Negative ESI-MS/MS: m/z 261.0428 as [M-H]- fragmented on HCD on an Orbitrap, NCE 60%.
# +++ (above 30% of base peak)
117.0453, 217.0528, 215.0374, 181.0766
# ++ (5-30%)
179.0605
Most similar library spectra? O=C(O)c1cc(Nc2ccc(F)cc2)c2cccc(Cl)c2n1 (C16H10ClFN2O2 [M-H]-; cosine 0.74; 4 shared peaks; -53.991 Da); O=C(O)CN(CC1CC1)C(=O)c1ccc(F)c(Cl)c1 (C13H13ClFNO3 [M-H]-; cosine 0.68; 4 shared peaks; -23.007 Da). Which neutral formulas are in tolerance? C13H11ClN2O2 (-3.2 ppm), C10H14O6S (-3.9 ppm), C8H8F2N4O4 (-4.9 ppm); 19 CHNOPSFCl formulas within 5 ppm. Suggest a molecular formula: C13H11ClN2O2. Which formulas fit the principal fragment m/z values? 217.0528 C12H10ClN2-, 215.0374 C12H8ClN2-, 181.0766 C12H9N2-, 179.0605 C12H7N2-. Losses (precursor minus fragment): CO2 (carbon dioxide) to 217.0528, CH2O2 (formic acid (or H2O + CO)) to 215.0374. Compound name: Clonixin. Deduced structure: Cc1c(Cl)cccc1Nc1ncccc1C(=O)O.
